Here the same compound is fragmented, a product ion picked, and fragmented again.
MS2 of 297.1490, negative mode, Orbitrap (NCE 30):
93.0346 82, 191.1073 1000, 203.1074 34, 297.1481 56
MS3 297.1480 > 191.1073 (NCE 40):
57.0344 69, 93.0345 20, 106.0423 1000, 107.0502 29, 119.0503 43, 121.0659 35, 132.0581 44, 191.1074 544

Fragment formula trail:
C19H21O3- -(C7H6O)-> C12H15O2-
What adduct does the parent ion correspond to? [M-H]-. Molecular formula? C19H22O3. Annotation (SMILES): O=C(CCCCc1ccc(O)cc1)CCc1ccc(O)cc1. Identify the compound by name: Acerogenin G. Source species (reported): Parthenocissus tricuspidata, Curcuma kwangsiensis, Acer maximowiczianum.
